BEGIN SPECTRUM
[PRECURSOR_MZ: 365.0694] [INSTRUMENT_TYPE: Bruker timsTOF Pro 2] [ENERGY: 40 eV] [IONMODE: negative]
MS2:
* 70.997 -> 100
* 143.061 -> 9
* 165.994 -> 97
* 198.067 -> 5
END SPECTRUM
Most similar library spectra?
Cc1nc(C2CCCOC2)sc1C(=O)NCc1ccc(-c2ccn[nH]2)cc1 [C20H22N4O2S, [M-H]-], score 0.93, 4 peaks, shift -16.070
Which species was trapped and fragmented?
[M-H]-
Composition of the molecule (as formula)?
C16H13F3N4OS
Give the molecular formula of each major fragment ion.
198.067 C11H8N3O-; 165.994 C5H3F3NS-; 143.061 C9H7N2-
Structure, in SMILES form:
Cc1nc(C(F)(F)F)sc1C(=O)NCc1ccc(-c2ccn[nH]2)cc1
Q: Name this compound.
4-methyl-N-{[4-(1H-pyrazol-5-yl)phenyl]methyl}-2-(trifluoromethyl)-1,3-thiazole-5-carboxamide
